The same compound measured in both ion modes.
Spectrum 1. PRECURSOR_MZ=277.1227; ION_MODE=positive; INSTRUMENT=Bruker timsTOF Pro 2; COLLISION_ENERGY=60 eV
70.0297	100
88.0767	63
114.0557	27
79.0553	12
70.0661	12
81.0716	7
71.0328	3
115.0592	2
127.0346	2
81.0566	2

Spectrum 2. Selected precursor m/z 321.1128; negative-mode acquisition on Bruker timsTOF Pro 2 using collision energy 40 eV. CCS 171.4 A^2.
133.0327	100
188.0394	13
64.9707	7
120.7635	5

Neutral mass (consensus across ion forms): 276.1154 from 277.1227 as [M+H]+, 276.1146 from 321.1128 as [M+HCOO]-
Determine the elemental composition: C11H20N2O4S. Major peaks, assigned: from the [M+H]+ precursor, 114.0557 C5H8NO2+, 88.0767 C4H10NO+, 79.0553 C6H7+, 70.0661 C4H8N+, 70.0297 C3H4NO+. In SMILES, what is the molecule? S1(=O)(=O)CCCCC1CNC(=O)N1CCOCC1. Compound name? N-[(1,1-dioxo-1lambda6-thian-2-yl)methyl]morpholine-4-carboxamide.
